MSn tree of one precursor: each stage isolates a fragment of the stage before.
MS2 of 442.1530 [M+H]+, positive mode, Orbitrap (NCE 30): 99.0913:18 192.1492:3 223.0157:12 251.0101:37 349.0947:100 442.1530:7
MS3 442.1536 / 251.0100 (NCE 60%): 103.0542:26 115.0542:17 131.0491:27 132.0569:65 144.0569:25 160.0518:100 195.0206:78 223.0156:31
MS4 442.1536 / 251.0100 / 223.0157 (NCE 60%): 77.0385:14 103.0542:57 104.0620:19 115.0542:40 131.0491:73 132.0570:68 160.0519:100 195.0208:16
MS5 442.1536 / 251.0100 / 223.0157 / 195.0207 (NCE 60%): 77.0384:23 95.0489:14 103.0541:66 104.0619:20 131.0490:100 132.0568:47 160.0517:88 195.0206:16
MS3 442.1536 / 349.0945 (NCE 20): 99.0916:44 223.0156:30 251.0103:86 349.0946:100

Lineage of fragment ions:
C23H25ClN3O4+, minus C11H17N3 gives C12H8ClO4+, minus CO gives C11H8ClO3+, minus CO gives C10H8ClO2+
C23H25ClN3O4+, minus C6H7N gives C17H18ClN2O4+
Q: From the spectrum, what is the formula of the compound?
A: C23H24ClN3O4
Q: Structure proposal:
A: C1CN(C(=O)Cc2c(C)c3cc(Cl)c(O)cc3oc2=O)CCN1CCc1ccccn1
